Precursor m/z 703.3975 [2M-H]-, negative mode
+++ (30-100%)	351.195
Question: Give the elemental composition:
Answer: C19H24N6O
Question: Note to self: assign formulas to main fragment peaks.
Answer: 351.195 C19H23N6O-
Question: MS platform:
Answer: Bruker timsTOF Pro 2
Question: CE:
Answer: 40 eV
Question: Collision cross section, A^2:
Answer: 276.6
